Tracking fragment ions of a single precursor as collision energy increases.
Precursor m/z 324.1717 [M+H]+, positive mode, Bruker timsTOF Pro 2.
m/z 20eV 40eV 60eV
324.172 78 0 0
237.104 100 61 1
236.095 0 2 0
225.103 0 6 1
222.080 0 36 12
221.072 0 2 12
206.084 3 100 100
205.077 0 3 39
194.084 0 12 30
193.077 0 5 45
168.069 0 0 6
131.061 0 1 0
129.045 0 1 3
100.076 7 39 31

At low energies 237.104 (C15H13N2O+) dominates the spectrum; 206.084 (C14H10N2+) does so at high energies.
Q: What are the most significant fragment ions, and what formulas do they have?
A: 237.104 C15H13N2O+, 222.080 C14H10N2O+, 221.072 C14H9N2O+, 206.084 C14H10N2+, 205.077 C14H9N2+, 194.084 C13H10N2+, 193.077 C13H9N2+, 100.076 C5H10NO+
Q: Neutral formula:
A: C19H21N3O2
Q: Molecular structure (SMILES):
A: n1(-c2ccc(OC)cc2)c(CN2CCOCC2)nc2ccccc21
